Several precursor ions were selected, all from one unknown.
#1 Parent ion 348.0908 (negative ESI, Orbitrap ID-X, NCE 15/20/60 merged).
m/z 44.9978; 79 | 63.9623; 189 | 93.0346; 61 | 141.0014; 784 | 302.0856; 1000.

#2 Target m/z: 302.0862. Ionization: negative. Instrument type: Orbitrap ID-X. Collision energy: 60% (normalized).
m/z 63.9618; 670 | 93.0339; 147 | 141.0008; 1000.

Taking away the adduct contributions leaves 303.0926 from 348.0908 as [M+HCOO]-, 303.0935 from 302.0862 as [M-H]-.
Q: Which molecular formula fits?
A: C16H17NO3S
Q: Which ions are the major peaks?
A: from the [M-H]- precursor, 63.9618 O2S-
Q: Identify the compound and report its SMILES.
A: c1ccc(NC(=O)CCS(=O)(=O)c2ccccc2)c(C)c1
Q: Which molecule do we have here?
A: 3-(benzenesulfonyl)-N-(2-methylphenyl)propanamide
